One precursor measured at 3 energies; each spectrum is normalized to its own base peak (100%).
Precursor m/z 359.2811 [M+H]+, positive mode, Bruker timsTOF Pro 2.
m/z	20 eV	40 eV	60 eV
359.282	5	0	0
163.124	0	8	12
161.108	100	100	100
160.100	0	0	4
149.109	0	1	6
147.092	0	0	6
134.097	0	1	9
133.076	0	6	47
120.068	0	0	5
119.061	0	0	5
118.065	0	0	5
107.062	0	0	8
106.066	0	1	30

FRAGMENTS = 163.124 C10H15N2+, 161.108 C10H13N2+, 133.076 C8H9N2+, 106.066 C7H8N+
FORMULA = C21H34N4O
SMILES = C1(NCc2ccc(N3CCCC3)nc2)CC2(CC1O)CN(C)C2C(C)C
